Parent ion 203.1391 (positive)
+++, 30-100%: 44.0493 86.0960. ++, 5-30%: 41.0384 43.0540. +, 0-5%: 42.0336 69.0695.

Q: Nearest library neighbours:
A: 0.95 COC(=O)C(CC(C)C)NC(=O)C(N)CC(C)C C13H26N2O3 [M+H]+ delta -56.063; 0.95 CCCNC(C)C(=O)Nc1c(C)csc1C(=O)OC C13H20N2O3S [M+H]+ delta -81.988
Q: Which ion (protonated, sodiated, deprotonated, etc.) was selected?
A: [M+H]+
Q: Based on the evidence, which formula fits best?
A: C9H18N2O3
Q: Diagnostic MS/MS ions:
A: 86.0960 = leucine/isoleucine immonium
Q: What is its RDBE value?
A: 2
Q: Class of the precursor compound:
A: Carboxylic acids and derivatives
Q: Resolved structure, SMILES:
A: C(C)(C)CC(N)C(=O)NC(C)C(=O)O
Q: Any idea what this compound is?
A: L-Leucyl-L-alanine
Q: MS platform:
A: Orbitrap ID-X
Q: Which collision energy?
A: NCE 60
